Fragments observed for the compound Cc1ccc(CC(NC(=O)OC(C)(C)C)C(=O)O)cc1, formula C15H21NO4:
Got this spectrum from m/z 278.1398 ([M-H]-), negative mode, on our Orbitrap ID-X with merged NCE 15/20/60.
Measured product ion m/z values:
m/z,intensità,assegnazione
41.9980,12,CNO-
117.0703,4,C9H9-
161.0600,14,C10H9O2-
204.0656,100,C11H10NO3-
